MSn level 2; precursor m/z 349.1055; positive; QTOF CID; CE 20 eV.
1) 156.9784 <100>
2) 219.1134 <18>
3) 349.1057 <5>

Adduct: [M+H]+
Formula: C17H20N2O2S2
Precursor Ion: C17H21N2O2S2+
Smiles: CSc1ccsc1C(=O)Nc1cccc(NC(=O)C(C)(C)C)c1
